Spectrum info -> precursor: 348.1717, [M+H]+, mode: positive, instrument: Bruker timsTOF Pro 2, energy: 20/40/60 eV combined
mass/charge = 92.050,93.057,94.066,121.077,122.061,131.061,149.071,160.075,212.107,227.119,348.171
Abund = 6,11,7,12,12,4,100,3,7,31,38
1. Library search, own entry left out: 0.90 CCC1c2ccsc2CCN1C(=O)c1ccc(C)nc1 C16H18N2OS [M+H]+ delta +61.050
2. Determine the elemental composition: C21H21N3O2
3. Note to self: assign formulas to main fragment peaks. 227.119 C14H15N2O+; 212.107 C14H14NO+; 149.071 C8H9N2O+; 122.061 C7H8NO+; 121.077 C7H9N2+; 94.066 C6H8N+; 93.057 C6H7N+; 92.050 C6H6N+
4. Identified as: 5-methoxy-3-[1-(6-methylpyridine-3-carbonyl)-1,2,3,6-tetrahydropyridin-4-yl]-1H-indole
5. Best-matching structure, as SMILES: COc1ccc2[nH]cc(C3=CCN(C(=O)c4ccc(C)nc4)CC3)c2c1
